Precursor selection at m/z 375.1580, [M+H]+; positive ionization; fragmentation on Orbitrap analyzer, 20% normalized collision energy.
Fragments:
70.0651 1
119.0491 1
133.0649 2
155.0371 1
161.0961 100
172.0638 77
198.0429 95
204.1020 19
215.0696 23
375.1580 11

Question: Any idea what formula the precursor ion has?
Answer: C19H24ClN4O2+
Question: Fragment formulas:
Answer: 215.0696 C8H12ClN4O+, 204.1020 C12H14NO2+, 198.0429 C8H9ClN3O+, 172.0638 C7H11ClN3+, 161.0961 C11H13O+
Question: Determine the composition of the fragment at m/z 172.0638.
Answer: C7H11ClN3+
Question: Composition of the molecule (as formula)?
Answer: C19H23ClN4O2
Question: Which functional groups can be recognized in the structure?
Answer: methoxy; urea; benzene ring; pyrrolidine; pyrazole; aryl chloride
Question: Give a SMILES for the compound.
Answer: C1CN(C(=O)NCC2(c3ccccc3OC)CC2)CC1n1cc(Cl)cn1
